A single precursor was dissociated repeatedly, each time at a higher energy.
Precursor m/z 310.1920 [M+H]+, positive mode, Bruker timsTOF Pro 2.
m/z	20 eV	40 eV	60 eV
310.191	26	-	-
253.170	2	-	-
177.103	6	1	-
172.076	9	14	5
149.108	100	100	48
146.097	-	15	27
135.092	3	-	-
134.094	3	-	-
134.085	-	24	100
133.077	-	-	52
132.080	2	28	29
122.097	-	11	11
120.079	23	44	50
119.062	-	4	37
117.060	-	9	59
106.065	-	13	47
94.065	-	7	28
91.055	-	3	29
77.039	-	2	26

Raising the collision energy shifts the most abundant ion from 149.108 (C9H13N2+) to 134.085 (C8H10N2+).
Question: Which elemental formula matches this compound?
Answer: C19H23N3O
Question: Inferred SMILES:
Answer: C1CCc2cc(NC(=O)CN3CCn4cccc4C3C)ccc21
Question: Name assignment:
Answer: N-(2,3-dihydro-1H-inden-5-yl)-2-{1-methyl-1H,2H,3H,4H-pyrrolo[1,2-a]pyrazin-2-yl}acetamide
